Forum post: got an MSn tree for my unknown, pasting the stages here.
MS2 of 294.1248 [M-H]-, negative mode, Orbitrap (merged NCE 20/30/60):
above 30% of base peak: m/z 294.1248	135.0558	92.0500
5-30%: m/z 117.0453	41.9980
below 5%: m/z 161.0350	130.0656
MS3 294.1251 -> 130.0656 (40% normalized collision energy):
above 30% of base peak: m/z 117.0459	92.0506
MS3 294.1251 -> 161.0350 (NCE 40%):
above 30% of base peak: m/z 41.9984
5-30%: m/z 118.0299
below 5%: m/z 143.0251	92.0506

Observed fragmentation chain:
C17H16N3O2- -(C8H8N2O2)-> C9H8N-
C17H16N3O2- -(C9H11N)-> C8H5N2O2-
Chemical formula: C17H17N3O2. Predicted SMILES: NC(=O)c1ccc(NC(=O)N2CCc3ccccc3C2)cc1.
